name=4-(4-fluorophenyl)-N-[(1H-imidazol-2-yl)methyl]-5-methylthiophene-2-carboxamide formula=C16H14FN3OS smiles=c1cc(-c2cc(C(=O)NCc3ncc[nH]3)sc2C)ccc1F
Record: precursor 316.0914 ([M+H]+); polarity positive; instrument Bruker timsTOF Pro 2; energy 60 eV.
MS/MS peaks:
147.0611 [100], 146.0533 [25], 219.0284 [16], 127.0548 [16], 133.0452 [8], 81.0448 [6], 134.0527 [6], 176.0098 [5], 171.0272 [5], 189.0175 [5], 145.0456 [4], 190.0242 [3], 191.0330 [3]
